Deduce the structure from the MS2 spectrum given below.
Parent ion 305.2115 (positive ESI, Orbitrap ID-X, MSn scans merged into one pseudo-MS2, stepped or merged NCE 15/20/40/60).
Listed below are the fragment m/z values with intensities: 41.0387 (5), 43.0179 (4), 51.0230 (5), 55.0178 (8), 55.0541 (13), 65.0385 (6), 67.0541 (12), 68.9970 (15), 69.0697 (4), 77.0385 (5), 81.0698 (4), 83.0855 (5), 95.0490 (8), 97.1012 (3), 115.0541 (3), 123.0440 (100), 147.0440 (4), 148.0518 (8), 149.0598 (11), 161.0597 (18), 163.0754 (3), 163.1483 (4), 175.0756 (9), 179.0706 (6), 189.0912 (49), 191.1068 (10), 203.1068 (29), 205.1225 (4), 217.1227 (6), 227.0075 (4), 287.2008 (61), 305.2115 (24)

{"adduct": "[M+H-H2O]+", "formula": "C19H30O4", "class": "Fatty Acyls / Fatty alcohols", "smiles": "CC(O)CCCCCCCCCC(=O)Cc1cc(O)cc(O)c1"}
